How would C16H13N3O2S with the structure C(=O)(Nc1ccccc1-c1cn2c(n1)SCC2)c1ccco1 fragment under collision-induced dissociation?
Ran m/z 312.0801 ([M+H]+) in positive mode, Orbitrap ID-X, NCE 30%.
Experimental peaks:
95.0127;10 "C5H3O2+"
244.0542;19 "C12H10N3OS+"
266.0386;2 "C14H8N3OS+"
266.0748;3 "C15H12N3S+"
294.0699;100 "C16H12N3OS+"
312.0804;36 "C16H14N3O2S+"
